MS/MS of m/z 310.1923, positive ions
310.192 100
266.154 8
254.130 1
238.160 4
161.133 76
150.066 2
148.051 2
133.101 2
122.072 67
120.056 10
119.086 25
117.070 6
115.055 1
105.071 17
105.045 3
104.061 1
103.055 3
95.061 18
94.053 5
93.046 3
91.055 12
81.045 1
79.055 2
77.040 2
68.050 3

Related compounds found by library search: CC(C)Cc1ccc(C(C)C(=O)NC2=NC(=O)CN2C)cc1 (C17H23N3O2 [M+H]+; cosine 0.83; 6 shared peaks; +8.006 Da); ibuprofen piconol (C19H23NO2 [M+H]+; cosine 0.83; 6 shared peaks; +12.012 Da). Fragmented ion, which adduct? [M+H]+. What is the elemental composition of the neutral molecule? C19H23N3O. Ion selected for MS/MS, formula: C19H24N3O+. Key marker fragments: 91.055 = benzyl/tropylium. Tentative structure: CC(C)Cc1cccc(C(C)C(=O)N2Cc3cncnc3C2)c1. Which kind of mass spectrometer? Bruker timsTOF Pro 2. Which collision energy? 20/40/60 eV combined. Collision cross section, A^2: 186.0.
